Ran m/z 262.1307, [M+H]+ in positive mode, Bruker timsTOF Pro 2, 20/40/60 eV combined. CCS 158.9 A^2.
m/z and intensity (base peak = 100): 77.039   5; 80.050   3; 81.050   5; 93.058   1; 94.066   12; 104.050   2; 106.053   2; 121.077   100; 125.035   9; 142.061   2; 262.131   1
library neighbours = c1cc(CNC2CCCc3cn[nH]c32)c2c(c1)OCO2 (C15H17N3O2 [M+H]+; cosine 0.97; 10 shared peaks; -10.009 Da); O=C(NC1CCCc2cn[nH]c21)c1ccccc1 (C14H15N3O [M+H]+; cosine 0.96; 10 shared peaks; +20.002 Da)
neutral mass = 261.1226
formula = C12H15N5O2
fragments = 125.035 C5H5N2O2+, 121.077 C7H9N2+, 94.066 C6H8N+
smiles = Cn1cc(C(=O)NC2CCCc3cn[nH]c32)[nH]c1=O
